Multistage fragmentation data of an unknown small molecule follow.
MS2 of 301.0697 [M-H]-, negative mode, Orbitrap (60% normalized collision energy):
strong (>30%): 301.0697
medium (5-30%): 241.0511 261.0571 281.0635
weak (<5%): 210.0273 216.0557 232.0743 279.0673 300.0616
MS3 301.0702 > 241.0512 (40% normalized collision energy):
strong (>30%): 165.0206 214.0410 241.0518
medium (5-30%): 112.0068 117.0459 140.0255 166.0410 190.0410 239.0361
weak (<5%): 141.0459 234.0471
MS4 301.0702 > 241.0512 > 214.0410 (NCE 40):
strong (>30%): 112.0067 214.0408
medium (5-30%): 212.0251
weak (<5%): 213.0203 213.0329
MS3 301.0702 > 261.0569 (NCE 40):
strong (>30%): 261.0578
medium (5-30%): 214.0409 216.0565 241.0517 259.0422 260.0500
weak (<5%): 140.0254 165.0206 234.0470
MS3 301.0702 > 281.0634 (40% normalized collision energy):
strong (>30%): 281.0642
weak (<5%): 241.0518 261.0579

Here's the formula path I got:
C15H8F3N4- -(F3H3)-> C15H5N4- -(CHN)-> C14H4N3-
C15H8F3N4- -(F2H2)-> C15H6FN4-
C15H8F3N4- -(FH)-> C15H7F2N4-
formula	C15H9F3N4
smiles	FC(F)(F)c1nc2ccc(-c3nc4ccccc4[nH]3)cc2[nH]1
